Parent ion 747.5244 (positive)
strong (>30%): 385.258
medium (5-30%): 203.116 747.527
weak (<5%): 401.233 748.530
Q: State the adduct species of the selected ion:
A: [2M+Na]+
Q: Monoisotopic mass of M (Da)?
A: 362.2682
Q: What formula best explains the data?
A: C20H34N4O2
Q: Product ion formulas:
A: 385.258 C20H34N4NaO2+; 203.116 C10H16N2NaO+
Q: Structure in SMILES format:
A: C(=O)(NC1CC(C)(C)NC(C)(C)C1)N(C)Cc1ncc(C)c(OC)c1C
Q: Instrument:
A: Bruker timsTOF Pro 2
Q: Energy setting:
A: 20/40/60 eV combined
Q: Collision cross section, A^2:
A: 277.3
